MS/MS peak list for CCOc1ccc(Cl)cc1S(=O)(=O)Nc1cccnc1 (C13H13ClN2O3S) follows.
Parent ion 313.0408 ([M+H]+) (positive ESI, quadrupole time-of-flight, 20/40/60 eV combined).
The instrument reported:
Dominant [above 30% of base peak]: 94.053 / 313.041
Intermediate [5-30%]: 67.042 / 93.045 / 174.962
Minor [below 5%]: 157.007 / 219.033 / 284.002 / 285.010
